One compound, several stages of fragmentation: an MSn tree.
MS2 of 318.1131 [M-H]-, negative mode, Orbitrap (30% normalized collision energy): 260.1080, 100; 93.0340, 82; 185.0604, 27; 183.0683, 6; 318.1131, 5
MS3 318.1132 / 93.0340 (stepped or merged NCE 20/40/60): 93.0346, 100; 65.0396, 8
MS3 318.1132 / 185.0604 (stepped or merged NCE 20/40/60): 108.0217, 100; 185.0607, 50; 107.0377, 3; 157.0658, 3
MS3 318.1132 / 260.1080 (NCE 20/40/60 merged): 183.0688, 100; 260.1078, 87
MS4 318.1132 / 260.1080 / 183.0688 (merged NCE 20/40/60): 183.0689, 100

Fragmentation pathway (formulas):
C20H16NO3-, minus C14H11NO2 gives C6H5O-
C20H16NO3-, minus C2H2O2 gives C18H14NO-, minus C6H5 gives C12H9NO-
- Based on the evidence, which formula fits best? C20H17NO3
- Putative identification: 2-phenoxy-N-(4-phenoxyphenyl)acetamide
- Give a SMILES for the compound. O=C(COc1ccccc1)Nc1ccc(Oc2ccccc2)cc1
